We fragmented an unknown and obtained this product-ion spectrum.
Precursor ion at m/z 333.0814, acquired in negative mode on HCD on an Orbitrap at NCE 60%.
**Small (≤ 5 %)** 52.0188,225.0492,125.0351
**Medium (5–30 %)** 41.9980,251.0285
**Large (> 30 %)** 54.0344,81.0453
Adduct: [M-H]-
Neutral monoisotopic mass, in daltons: 334.0888
Elemental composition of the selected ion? C18H13N4OS-
Which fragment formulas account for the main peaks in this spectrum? 251.0285 C14H7N2OS-; 225.0492 C13H9N2S-; 81.0453 C4H5N2-; 52.0188 C3H2N-; 41.9980 CNO-
Propose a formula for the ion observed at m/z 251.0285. C14H7N2OS-
For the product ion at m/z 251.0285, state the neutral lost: C4H6N2
Do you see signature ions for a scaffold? 41.9980 = cyanate
Formula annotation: C18H14N4OS
What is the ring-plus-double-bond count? 14
Substructures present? amide; benzene ring; pyrazole; thiazole
Please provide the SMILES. Cn1nccc1C(=O)Nc1ccc(-c2nc3ccccc3s2)cc1
